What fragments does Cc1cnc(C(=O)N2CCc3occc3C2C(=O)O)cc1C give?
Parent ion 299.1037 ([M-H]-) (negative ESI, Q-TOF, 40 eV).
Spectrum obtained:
m/z (Th)	Int.
147.0927	100
225.1035	62
198.0928	58
209.1085	58
120.0449	35
171.0924	31
93.0326	20
145.0772	19
CCS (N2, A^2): 173.4
